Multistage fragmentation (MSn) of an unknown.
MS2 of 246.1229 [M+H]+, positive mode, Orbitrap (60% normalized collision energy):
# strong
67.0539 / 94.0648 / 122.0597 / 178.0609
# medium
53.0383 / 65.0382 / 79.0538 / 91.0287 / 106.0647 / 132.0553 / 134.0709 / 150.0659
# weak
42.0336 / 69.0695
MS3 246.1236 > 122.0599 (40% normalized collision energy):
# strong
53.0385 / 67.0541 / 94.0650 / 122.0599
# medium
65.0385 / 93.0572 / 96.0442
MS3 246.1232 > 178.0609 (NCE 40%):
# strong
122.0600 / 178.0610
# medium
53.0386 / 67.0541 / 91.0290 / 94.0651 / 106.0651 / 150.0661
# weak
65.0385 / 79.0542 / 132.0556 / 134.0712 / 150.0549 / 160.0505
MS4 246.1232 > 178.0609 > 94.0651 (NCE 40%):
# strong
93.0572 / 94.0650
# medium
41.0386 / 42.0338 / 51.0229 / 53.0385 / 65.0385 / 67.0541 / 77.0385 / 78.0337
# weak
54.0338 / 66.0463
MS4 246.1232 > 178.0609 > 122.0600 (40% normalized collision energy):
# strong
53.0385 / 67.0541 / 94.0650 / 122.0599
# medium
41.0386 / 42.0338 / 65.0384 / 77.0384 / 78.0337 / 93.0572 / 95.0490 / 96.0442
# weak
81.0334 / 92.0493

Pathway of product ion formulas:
C13H16N3O2+ -(C5H8)-> C8H8N3O2+ -(CN2O)-> C7H8NO+
Give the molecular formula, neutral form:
C13H15N3O2
Resolved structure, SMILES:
Cc1cc(C(=O)O)c2cnn(C3CCCC3)c2n1
Record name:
1-cyclopentyl-6-methyl-1H-pyrazolo[3,4-b]pyridine-4-carboxylic acid
